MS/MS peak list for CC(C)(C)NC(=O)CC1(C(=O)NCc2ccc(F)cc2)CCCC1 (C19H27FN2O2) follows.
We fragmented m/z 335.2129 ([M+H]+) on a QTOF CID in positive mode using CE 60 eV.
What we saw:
peak 67.0541 / 96 C5H7+
peak 81.0697 / 43 C6H9+
peak 83.0290 / 98
peak 83.0855 / 99 C6H11+
peak 84.0805 / 181 C5H10N+
peak 109.0450 / 999 C7H6F+
peak 126.0918 / 131 C7H12NO+
CCS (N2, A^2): 187.6
